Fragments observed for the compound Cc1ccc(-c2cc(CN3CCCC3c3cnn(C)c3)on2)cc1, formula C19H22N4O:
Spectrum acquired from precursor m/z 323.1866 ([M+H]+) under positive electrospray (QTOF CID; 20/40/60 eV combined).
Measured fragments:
BEGIN PEAKS
{323.1871, 66} "C19H23N4O+";
{189.1030, 3} "C11H13N2O+";
{172.0763, 5} "C11H10NO+";
{164.1187, 3} "C9H14N3+";
{144.0814, 5} "C10H10N+";
{135.0922, 100} "C8H11N2+";
{133.0764, 9} "C8H9N2+";
{120.0683, 5} "C7H8N2+";
{119.0590, 5} "C7H7N2+";
{118.0659, 5} "C8H8N+";
{109.0780, 3} "C6H9N2+";
{108.0812, 8} "C7H10N+";
{106.0653, 3} "C7H8N+";
{95.0608, 29} "C5H7N2+";
{94.0654, 14} "C6H8N+";
{93.0577, 8} "C6H7N+";
{92.0513, 4} "C6H6N+";
{91.0546, 8} "C7H7+";
{77.0389, 5} "C6H5+"
END PEAKS
Ion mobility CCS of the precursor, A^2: 185.6
